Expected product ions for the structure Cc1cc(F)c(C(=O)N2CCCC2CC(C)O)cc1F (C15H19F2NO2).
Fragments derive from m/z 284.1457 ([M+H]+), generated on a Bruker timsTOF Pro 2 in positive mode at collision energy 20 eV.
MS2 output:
95.086:6 155.031:83 184.058:7 224.089:53 266.136:100 284.146:15
CCS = 161.3
